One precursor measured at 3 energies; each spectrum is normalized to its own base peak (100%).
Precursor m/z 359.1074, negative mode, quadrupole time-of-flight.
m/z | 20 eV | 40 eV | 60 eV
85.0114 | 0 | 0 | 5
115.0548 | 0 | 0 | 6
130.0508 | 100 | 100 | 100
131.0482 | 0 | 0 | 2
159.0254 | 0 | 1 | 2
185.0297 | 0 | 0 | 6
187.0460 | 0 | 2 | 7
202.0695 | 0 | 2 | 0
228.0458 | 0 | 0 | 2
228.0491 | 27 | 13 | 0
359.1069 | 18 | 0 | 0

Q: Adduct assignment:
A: [M-H]-
Q: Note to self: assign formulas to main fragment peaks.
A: 228.0491 C13H10NOS-; 130.0508 C5H8NO3-
Q: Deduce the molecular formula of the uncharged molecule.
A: C18H20N2O4S
Q: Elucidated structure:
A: Cc1ccc(-c2nc(C)sc2CC(=O)N2CCOC(C(=O)O)C2)cc1
